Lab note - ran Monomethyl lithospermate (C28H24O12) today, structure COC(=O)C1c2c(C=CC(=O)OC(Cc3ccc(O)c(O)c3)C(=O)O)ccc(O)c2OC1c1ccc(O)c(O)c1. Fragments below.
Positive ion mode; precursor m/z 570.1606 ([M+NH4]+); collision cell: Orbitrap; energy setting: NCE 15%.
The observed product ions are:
mz,intensity,formula
153.0544,3,C8H9O3+
181.0495,5,C9H9O4+
295.0607,4,C17H11O5+
323.0552,6,C18H11O6+
327.0865,3,C18H15O6+
355.0813,100,C19H15O7+
